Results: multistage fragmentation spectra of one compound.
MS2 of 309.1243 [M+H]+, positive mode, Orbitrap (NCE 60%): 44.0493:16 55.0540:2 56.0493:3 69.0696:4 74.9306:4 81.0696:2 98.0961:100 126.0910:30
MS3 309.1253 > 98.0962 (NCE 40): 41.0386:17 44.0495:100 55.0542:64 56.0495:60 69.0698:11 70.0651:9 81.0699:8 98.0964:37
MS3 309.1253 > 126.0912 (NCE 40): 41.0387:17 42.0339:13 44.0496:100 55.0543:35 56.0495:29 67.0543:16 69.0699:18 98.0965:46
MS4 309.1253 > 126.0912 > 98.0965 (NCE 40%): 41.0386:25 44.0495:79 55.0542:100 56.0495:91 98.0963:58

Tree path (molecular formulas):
C15H18FN2O4+ -(C9H6FNO4)-> C6H12N+
C15H18FN2O4+ -(C8H6FNO3)-> C7H12NO+ -(CO)-> C6H12N+
Which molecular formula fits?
C15H17FN2O4
Structure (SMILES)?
O=C(CN1CCCCCC1=O)Nc1ccc(F)c(C(=O)O)c1
